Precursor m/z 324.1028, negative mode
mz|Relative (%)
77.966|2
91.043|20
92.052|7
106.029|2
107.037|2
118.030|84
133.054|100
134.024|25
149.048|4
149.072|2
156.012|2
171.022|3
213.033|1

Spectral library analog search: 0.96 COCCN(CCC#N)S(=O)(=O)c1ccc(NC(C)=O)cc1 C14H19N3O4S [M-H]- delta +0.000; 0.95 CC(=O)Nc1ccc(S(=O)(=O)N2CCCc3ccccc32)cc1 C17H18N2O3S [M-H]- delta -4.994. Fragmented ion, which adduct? [M-H]-. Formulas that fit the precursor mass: C13H17FN5O2P (-1.0 ppm), C14H19N3O4S (+1.4 ppm), C9H17ClF5N5 (+2.5 ppm), C8H19ClF3N5O3 (-8.5 ppm); 55 CHNOPSFCl formulas within 10 ppm. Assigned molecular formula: C14H19N3O4S. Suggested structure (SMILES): CC(=O)Nc1ccc(S(=O)(=O)N2CCC(C(N)=O)CC2)cc1. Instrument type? Bruker timsTOF Pro 2. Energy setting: 60 eV. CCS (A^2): 167.0.
